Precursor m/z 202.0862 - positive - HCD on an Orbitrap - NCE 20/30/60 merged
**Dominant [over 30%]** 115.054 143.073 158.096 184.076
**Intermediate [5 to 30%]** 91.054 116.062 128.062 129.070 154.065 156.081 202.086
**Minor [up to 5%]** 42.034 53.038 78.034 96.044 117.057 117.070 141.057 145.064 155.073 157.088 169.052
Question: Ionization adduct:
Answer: [M+H]+
Question: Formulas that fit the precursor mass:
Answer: C12H11NO2 (-0.3 ppm), C4H13ClFN5O (-1.7 ppm), C5H11N7S (-3.7 ppm), C7H12ClN5 (+4.0 ppm), C7H14F3NS (-4.9 ppm)
Question: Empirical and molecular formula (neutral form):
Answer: C12H11NO2
Question: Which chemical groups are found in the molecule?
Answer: carboxylic acid; benzene ring
Question: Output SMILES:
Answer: Cn1ccc(C(=O)O)c1-c1ccccc1
